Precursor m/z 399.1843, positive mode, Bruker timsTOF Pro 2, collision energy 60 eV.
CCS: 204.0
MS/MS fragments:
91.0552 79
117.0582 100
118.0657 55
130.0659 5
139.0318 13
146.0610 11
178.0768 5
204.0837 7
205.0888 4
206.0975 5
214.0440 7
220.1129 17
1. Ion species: [M+H]+
2. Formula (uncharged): C23H27ClN2O2
3. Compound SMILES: O=C(c1cccc(NC2CC(c3ccccc3Cl)C2)c1)N1CCCC(CO)C1
